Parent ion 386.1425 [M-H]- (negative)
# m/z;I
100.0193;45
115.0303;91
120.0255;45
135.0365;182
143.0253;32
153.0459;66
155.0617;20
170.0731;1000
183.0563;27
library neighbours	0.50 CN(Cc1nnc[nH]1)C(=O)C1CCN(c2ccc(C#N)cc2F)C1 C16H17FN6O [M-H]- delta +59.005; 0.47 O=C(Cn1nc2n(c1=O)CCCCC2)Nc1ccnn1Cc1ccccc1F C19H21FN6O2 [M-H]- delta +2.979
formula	C22H18FN5O
smiles	N#Cc1ccc(N2CCC(C(=O)Nc3ccc(-c4cncnc4)cc3)C2)c(F)c1
instrument	Bruker timsTOF Pro 2
collision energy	60 eV
ccs	202.3
